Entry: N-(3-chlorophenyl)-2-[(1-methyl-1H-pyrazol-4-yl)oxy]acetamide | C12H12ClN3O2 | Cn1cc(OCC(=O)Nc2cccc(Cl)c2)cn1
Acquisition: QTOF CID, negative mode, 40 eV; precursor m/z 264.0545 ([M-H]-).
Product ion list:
#1 (82.0177,14%)
#2 (82.0297,2%) (C4H4NO-)
#3 (84.0443,2%)
#4 (96.0315,4%)
#5 (97.0414,92%) (C4H5N2O-)
#6 (126.0116,20%) (C6H5ClN-)
#7 (126.9952,6%)
#8 (131.0377,88%)
#9 (166.0072,100%) (C8H5ClNO-)
CCS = 161.3
